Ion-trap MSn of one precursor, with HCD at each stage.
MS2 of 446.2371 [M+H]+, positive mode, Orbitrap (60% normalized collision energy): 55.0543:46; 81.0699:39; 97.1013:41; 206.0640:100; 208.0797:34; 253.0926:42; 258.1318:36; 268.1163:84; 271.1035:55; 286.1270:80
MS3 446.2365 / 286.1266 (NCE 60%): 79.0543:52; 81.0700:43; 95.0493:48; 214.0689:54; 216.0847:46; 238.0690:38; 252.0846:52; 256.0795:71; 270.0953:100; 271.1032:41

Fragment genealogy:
C25H36NO4S+, minus C8H16O3 gives C17H20NOS+
Assigned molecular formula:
C25H35NO4S
What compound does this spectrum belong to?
Lomibuvir
Suggested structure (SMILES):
CC1CCC(C(=O)N(c2cc(C#CC(C)(C)C)sc2C(=O)O)C2CCC(O)CC2)CC1
